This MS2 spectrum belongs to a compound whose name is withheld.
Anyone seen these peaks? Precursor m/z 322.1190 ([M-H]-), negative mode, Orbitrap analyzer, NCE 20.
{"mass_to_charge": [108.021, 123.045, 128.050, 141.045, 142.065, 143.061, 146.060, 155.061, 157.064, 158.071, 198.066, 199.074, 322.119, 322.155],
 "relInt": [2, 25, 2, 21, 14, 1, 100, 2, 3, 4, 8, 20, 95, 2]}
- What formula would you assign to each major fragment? 199.074 C11H9N3O-, 198.066 C11H8N3O-, 158.071 C9H8N3-, 146.060 C9H8NO-, 141.045 C9H5N2-, 123.045 C7H7O2-
- Which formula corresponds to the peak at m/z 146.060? C9H8NO-
- What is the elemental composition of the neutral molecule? C18H17N3O3
- DBE: 12
- SMILES: COc1ccccc1OCC(=O)NN=Cc1c[nH]c2ccccc12
